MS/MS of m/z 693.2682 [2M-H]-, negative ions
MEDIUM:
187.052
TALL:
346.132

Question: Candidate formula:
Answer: C19H17N5O2
Question: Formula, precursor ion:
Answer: C38H33N10O4-
Question: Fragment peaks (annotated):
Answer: 346.132 C19H16N5O2-, 187.052 C10H7N2O2-
Question: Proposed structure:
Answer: O=C(Nc1ccc2c(c1)C(=O)NCC2)c1ccc(Cn2cncn2)cc1
Question: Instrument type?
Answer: Bruker timsTOF Pro 2
Question: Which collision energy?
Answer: stepped 20/40/60 eV
Question: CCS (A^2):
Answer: 270.8
